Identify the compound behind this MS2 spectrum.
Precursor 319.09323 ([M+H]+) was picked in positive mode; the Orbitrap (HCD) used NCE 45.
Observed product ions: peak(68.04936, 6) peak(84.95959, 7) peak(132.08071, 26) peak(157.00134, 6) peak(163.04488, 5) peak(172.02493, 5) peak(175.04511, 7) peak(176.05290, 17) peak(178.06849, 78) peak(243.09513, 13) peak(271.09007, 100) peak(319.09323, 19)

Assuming [M+H]+, subtracting the adduct gives 319.09323 - 1.0073 = 318.0860 Da for the neutral.
Mass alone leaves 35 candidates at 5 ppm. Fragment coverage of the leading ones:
C16H18N2OS2 -0.3 ppm, 97%
C8H20ClFN6S2 -1.2 ppm, 88%
C9H15FN8S2 +4.5 ppm, 60%
Under C16H18N2OS2, m/z 243.09513 reads as C14H15N2S+; under C8H20ClFN6S2 it has no valid formula.
The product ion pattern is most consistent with C16H18N2OS2 (mass error -0.3 ppm, RDBE 9).
Assign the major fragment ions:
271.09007 C15H15N2OS+, loss of methanethiol (CH4S)
243.09513 C14H15N2S+, loss of C2H4OS
For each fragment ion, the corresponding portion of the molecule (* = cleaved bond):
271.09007 *c1nc2c(c(=O)n1-c1cc(C)cc(C)c1)SC(C)C2
The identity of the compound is CSc1nc2c(c(=O)n1-c1cc(C)cc(C)c1)SC(C)C2, formula C16H18N2OS2.
